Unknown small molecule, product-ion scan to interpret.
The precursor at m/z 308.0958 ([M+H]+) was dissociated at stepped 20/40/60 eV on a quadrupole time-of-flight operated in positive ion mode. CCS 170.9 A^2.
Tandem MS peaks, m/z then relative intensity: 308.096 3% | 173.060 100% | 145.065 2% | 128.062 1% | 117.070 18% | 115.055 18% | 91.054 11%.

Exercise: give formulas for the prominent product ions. 173.060 C11H9O2+, 117.070 C9H9+, 115.055 C9H7+. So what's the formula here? C15H17NO4S. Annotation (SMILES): Cc1ccc2c(C)c(C(=O)NC3CCS(=O)(=O)C3)oc2c1.
